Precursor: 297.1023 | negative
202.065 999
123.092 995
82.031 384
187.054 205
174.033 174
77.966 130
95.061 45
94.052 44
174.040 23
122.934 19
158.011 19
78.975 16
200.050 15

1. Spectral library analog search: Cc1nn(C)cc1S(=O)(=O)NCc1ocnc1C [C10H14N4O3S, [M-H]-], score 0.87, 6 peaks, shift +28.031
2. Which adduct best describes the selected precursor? [M-H]-
3. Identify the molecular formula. C12H18N4O3S
4. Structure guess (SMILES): c1(C)nn(CC)c(C)c1S(=O)(=O)NCc1ocnc1C
5. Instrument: Bruker timsTOF Pro 2
6. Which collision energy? 40 eV
7. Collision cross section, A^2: 168.1
